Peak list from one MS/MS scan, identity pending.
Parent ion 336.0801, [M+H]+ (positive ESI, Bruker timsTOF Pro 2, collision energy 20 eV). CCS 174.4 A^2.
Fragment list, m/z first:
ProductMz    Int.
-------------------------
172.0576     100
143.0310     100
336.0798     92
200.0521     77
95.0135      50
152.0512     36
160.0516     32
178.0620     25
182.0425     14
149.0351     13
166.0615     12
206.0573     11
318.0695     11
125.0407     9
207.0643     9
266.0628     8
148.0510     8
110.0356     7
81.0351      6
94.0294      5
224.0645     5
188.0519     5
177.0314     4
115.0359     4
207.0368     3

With [M+H]+ as the ion type, we get M = 336.0801 - 1.0073 = 335.0728.
Accurate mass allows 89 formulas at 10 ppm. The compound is C15H11F2N3O4 (+3.2 ppm, 11 rings plus double bonds).
Assign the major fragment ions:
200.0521 C9H8F2NO2+, loss of C6H4N2O2
182.0425 C9H6F2NO+, loss of C6H6N2O3
172.0576 C8H8F2NO+, loss of C7H4N2O3
152.0512 C8H7FNO+, loss of C7H5FN2O3
143.0310 C7H5F2O+, loss of C8H7N3O3
Substructures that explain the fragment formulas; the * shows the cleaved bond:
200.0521 *CNC(=O)COc1ccc(F)cc1F
143.0310 *COc1ccc(F)cc1F
The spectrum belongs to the C15H11F2N3O4 compound O=C(COc1ccc(F)cc1F)NCc1noc(-c2ccco2)n1.
